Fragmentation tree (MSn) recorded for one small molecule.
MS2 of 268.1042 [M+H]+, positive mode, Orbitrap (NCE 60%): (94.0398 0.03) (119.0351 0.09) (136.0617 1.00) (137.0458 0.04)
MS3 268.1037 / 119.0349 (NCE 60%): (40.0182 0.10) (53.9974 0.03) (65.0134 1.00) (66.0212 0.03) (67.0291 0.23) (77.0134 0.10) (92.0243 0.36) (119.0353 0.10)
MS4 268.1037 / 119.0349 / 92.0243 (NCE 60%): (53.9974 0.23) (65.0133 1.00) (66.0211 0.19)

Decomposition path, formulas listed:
C10H14N5O4+, minus C5H11NO4 gives C5H3N4+, minus CHN gives C4H2N3+
- Empirical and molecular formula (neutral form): C10H13N5O4
- What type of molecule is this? Purine nucleosides
- Structure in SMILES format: Nc1ncnc2c1ncn2C1OC(CO)C(O)C1O
- Where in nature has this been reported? Crocus sativus, Ophiocordyceps sinensis, Panax ginseng, among others
